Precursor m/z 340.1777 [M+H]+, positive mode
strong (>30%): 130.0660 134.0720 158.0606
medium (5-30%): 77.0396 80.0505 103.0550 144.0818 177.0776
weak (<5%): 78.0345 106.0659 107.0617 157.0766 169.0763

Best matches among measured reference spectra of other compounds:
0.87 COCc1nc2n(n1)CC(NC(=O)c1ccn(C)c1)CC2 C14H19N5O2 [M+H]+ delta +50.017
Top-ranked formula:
C18H21N5O2
Fragment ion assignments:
158.0606 C10H8NO+, 134.0720 C7H8N3+, 130.0660 C9H8N+
Characteristic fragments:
130.0660 = indolylmethyl (quinolinium), 77.0396 = phenyl
Structure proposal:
COCc1nc2n(n1)CC(NC(=O)c1c[nH]c3cc(C)ccc13)CC2
Instrument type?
Bruker timsTOF Pro 2
Which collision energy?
60 eV
CCS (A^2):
187.2
